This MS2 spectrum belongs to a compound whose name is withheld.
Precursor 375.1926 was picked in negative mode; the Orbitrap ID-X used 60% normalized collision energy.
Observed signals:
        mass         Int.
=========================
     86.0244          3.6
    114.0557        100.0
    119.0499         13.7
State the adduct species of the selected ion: [M-H]-. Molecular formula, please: C20H28N2O5. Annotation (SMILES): CC(C)C(C(=O)N1CCCC1C(=O)O)N(C)C(=O)C(O)Cc1ccccc1.
